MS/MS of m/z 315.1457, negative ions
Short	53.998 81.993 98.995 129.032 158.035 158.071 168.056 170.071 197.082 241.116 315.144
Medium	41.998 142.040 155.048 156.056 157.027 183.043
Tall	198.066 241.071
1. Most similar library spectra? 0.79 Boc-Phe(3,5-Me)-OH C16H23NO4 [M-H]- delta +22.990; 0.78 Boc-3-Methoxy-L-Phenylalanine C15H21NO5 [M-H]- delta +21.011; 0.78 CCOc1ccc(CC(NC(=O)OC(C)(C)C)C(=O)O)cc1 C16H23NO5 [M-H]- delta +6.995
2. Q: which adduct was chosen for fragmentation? [M-H]-
3. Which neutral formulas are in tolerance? C13H24ClF3N2O (+0.2 ppm), C12H24F3N2O2P (+0.7 ppm), C10H21N8O2P (+1.5 ppm), C16H20N4O3 (-1.8 ppm), C13H26F2O4S (+3.1 ppm); 20 CHNOPSFCl formulas within 5 ppm
4. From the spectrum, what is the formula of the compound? C16H20N4O3
5. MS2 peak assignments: 241.071 C12H9N4O2-, 198.066 C11H8N3O-, 157.027 C8H3N3O-, 142.040 C8H4N3-, 41.998 CNO-
6. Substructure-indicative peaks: 41.998 = cyanate
7. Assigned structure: CC1Nc2cc(C#N)ccc2NC(=O)C1NC(=O)OC(C)(C)C
8. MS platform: Orbitrap ID-X
9. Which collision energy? merged NCE 15/20/60
